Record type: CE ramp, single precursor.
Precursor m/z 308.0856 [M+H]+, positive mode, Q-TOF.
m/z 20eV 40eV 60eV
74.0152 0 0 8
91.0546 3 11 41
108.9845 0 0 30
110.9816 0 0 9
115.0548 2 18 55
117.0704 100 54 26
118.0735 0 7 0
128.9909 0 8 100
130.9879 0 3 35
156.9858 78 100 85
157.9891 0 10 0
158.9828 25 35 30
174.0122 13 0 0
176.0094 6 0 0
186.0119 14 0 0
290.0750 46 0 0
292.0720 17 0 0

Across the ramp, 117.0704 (C9H9+) is the base peak at the low end and 128.9909 (C6H3ClF+) at the high end.
1. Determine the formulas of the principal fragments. 290.0750 C16H14ClFNO+, 186.0119 C8H6ClFNO+, 174.0122 C7H6ClFNO+, 156.9858 C7H3ClFO+, 128.9909 C6H3ClF+, 117.0704 C9H9+, 108.9845 C6H2Cl+, 91.0546 C7H7+
2. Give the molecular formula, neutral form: C16H15ClFNO2
3. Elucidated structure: O=C(NCC(O)Cc1ccccc1)c1c(F)cccc1Cl
